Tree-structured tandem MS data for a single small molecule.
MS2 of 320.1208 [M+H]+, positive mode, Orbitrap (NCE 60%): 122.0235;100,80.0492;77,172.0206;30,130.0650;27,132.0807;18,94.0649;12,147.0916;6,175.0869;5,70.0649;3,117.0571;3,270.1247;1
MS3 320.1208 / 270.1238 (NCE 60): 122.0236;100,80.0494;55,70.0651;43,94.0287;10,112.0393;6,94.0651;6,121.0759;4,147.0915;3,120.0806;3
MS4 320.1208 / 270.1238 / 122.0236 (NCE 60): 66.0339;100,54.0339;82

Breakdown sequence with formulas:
C16H16F2N3O2+, minus CF2 gives C15H16N3O2+, minus C9H12N2 gives C6H4NO2+
Best-fit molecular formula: C16H15F2N3O2. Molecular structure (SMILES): O=C(c1ccc(OC(F)F)nc1)N1CCCC1c1ccncc1.
